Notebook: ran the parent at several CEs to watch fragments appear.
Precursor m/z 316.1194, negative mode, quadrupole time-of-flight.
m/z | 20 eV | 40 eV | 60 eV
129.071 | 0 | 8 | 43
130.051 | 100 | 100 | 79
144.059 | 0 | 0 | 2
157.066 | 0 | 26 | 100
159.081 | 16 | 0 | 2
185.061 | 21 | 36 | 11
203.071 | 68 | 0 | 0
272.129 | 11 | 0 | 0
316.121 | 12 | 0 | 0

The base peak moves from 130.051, C5H8NO3-, at the lowest energy to 157.066, C11H9O-, at the highest.
- Which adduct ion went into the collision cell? [M-H]-
- Assign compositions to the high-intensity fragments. 272.129 C16H18NO3-, 185.061 C12H9O2-, 159.081 C11H11O-, 157.066 C11H9O-, 130.051 C5H8NO3-, 129.071 C10H9-
- Which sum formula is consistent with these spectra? C17H19NO5
- 2D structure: Cc1ccc2c(CC(=O)N3CCOCC3C(=O)O)coc2c1C
